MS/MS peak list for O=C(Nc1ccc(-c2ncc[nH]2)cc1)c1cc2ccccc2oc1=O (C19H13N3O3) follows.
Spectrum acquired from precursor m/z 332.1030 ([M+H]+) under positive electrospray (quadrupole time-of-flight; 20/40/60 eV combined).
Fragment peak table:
332.1045=100% = C19H14N3O3+
314.0930=5% = C19H12N3O2+
191.0344=2%
186.0667=54% = C10H8N3O+
173.0239=81% = C10H5O3+
161.0717=5%
159.0793=4%
145.0401=7%
145.0288=5% = C9H5O2+
132.0686=5%
101.0391=10% = C8H5+
89.0392=7%
